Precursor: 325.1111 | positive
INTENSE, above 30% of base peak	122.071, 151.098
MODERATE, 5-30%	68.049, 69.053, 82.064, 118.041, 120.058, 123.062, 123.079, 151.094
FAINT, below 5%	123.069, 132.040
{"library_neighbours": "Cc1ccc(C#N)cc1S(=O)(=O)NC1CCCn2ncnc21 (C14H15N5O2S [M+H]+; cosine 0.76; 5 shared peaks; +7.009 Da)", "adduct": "[M+Na]+", "candidate_formulas": "C10H13F3N8 (+1.2 ppm), C11H18N4O6 (-2.5 ppm), C15H18N4OS (+5.8 ppm); 39 CHNOPSFCl formulas within 10 ppm", "formula": "C10H13F3N8", "fragments": "151.098 C7H11N4+; 132.040 C4H5N4Na+; 123.069 C5H7N4+; 122.071 C6H8N3+; 118.041 C6H4N3+; 82.064 C5H8N+; 68.049 C4H6N+", "smiles": "[nH]1ncnc1C1CCCN1Cc1nnnn1CC(F)(F)F", "instrument": "Bruker timsTOF Pro 2", "collision_energy": "40 eV", "ccs": "168.1"}
